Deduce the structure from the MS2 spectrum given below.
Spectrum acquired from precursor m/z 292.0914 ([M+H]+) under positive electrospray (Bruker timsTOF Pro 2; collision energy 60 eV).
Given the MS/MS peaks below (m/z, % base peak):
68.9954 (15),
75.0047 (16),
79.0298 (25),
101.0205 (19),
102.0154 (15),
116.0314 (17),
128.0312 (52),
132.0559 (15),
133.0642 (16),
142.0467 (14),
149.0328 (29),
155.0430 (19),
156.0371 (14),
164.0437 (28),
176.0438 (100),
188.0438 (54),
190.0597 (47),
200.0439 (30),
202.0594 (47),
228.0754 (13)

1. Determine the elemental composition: C11H12F3N3O3
2. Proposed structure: O=C(O)C1(O)CCCN(c2ccc(C(F)(F)F)nn2)C1
